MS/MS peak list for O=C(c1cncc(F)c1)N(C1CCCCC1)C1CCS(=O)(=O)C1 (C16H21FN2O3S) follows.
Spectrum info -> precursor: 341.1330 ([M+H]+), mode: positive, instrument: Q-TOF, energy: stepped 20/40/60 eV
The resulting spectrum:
peak,mass/charge,Rel. Int. [%]
1,76.019,4
2,96.025,40
3,124.020,75
4,165.047,5
5,166.054,5
6,241.045,5
7,259.056,100
8,341.134,49
Ion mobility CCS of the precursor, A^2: 180.9
